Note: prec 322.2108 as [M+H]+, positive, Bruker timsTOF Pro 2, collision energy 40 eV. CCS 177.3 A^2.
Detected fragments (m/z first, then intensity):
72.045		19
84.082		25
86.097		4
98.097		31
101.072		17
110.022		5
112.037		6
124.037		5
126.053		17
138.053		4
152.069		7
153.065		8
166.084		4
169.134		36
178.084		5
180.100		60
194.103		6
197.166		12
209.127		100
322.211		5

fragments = 209.127 C9H16F3N2+, 180.100 C8H13F3N+, 169.134 C9H17N2O+
formula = C15H26F3N3O
groups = amide, tertiary amine, piperazine, trifluoromethyl
smiles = C1(NC(=O)CN2CCN(CC(F)(F)F)CC2(C)C)CCCC1
name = N-cyclopentyl-2-[2,2-dimethyl-4-(2,2,2-trifluoroethyl)piperazin-1-yl]acetamide
